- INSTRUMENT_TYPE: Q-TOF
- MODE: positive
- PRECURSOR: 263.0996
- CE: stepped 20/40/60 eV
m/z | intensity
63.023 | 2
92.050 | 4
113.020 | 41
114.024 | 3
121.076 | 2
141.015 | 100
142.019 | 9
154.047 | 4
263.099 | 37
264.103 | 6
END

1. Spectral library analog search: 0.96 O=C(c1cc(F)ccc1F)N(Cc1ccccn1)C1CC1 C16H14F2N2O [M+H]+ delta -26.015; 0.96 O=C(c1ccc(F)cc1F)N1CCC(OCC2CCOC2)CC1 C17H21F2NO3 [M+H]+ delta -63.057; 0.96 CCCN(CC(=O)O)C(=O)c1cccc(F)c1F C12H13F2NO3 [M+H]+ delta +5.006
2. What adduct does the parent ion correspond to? [M+H]+
3. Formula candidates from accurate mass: C14H12F2N2O (+2.1 ppm), C13H17ClF2O (-4.9 ppm), C7H9F3N8 (+8.0 ppm); 22 CHNOPSFCl formulas within 10 ppm
4. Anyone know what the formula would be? C14H12F2N2O
5. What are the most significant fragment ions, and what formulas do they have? 154.047 C8H6F2N+, 141.015 C7H3F2O+, 113.020 C6H3F2+
6. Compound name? 2,4-difluoro-N-methyl-N-[(pyridin-2-yl)methyl]benzamide
7. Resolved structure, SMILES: CN(Cc1ccccn1)C(=O)c1ccc(F)cc1F
